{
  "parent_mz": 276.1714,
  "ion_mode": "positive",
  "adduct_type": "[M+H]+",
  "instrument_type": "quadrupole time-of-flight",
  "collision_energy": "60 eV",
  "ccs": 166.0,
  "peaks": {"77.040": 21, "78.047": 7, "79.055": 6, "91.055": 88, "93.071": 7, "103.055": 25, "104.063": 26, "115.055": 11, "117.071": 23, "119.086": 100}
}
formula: C15H21N3O2
name: rac-(3R,4R)-1-[(2,4-dimethylphenyl)methyl]pyrrolidine-3,4-dicarboxamide
smiles: Cc1ccc(CN2CC(C(N)=O)C(C(N)=O)C2)c(C)c1
